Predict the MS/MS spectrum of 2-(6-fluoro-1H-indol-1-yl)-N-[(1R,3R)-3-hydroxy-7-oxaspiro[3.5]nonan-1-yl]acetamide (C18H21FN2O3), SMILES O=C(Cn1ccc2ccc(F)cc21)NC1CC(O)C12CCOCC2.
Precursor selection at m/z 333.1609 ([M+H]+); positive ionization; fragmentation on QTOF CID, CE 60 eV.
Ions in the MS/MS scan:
mass/charge	Rel. Int.	Annotation
148.056	100	C9H7FN+
128.049	21	C9H6N+
101.039	20	C8H5+
77.039	9	C6H5+
146.041	8	C9H5FN+
136.056	7	C8H7FN+
175.067	6	C10H8FN2+
121.045	5
203.061	3	C11H8FN2O+
75.023	3	C6H3+
91.054	3	C7H7+
79.054	3	C6H7+
